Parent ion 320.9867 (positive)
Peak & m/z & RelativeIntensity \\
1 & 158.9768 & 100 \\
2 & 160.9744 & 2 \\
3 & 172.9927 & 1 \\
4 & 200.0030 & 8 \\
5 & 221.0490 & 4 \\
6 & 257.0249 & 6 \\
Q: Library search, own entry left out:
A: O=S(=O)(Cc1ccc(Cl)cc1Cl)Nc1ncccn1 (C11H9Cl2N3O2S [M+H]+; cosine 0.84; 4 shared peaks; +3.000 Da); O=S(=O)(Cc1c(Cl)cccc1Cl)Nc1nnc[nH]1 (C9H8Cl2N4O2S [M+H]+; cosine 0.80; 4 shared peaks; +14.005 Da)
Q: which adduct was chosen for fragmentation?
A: [M+H]+
Q: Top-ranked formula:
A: C11H10Cl2N2O3S
Q: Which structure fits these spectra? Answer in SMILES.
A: Cc1noc(CS(=O)(=O)Cc2c(Cl)cccc2Cl)n1
Q: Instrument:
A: Bruker timsTOF Pro 2
Q: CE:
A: 20 eV
Q: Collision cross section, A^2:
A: 159.6
